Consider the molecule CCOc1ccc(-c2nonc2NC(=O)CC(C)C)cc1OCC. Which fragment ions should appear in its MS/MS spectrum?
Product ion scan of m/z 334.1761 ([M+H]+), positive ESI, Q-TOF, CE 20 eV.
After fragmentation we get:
163.0634 : 4
191.0946 : 27
203.0944 : 2
205.0612 : 3 C10H9N2O3+
221.1052 : 7
233.0923 : 3 C12H13N2O3+
247.1076 : 2
250.1189 : 20 C12H16N3O3+
261.1238 : 4
275.1394 : 30
304.1780 : 100
334.1758 : 7 C17H24N3O4+
